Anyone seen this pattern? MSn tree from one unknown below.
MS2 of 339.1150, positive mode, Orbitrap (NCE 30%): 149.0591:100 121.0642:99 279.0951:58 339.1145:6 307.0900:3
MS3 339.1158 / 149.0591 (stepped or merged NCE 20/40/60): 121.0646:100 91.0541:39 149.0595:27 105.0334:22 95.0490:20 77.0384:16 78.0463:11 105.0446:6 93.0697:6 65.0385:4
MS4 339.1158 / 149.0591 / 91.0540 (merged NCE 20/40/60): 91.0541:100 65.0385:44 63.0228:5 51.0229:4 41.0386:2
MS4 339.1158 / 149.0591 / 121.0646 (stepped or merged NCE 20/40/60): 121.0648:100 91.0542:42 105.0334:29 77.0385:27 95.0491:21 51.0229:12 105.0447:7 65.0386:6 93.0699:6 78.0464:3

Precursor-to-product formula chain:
C19H19N2O2S+, minus C10H10N2S gives C9H9O2+, minus C2H2O2 gives C7H7+
C19H19N2O2S+, minus C10H10N2S gives C9H9O2+, minus CO gives C8H9O+
- Ion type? [M+H]+
- Provide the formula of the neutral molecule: C19H18N2O2S
- Suggested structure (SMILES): COC(=O)C(Sc1nc2c(cc1C#N)CCCC2)c1ccccc1
